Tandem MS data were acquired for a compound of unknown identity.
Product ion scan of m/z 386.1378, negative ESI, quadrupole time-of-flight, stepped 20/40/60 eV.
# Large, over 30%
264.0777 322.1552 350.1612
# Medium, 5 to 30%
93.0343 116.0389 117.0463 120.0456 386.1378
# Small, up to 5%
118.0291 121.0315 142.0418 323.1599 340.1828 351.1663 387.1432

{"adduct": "[M+Cl]-", "precursor_ion": "C19H21ClN5O2-", "fragments": "350.1612 C19H20N5O2-; 120.0456 C7H6NO-; 93.0343 C6H5O-", "neutral_losses": "ClH (hydrogen chloride) to 350.1612", "formula": "C19H21N5O2", "rdbe": "12", "smiles": "c1cc(C(NC(=O)c2cccc(-n3cnnn3)c2)C(C)C)ccc1OC"}
